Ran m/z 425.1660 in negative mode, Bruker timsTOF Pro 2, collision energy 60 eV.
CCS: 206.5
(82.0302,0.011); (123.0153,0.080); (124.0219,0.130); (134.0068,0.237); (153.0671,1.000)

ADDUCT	[M-H]-
FORMULA	C22H26N4O3S
RDBE	12
GROUPS	amide; imide; urea; benzene ring; pyrrolidine; thiazole
SMILES	C12(CCCC1)NC(=O)N(CCCC(=O)N1CCCC1c1nc3ccccc3s1)C2=O
NAME	3-{4-[2-(1,3-benzothiazol-2-yl)pyrrolidin-1-yl]-4-oxobutyl}-1,3-diazaspiro[4.4]nonane-2,4-dione
